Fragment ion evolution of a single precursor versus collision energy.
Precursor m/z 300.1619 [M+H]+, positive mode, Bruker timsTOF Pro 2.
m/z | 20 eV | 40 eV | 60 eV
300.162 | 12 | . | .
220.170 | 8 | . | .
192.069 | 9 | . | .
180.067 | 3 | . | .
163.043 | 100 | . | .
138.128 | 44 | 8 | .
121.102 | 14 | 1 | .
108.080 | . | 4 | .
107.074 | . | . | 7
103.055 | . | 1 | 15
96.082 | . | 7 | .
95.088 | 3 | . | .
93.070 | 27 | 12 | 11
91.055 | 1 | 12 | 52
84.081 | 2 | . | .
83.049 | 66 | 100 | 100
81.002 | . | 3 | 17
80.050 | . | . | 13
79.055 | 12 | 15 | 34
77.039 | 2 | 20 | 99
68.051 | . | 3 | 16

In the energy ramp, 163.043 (C6H11O3S+) starts as the base peak and 83.049 (C5H7O+) ends as it.
fragments	163.043 C6H11O3S+; 138.128 C9H16N+; 121.102 C9H13+; 103.055 C8H7+; 93.070 C7H9+; 91.055 C7H7+; 83.049 C5H7O+; 81.002 CH5O2S+
formula	C15H25NO3S
smiles	CC(C(=O)N1CC(C2CC2)C1C1CC1)C(C)S(C)(=O)=O
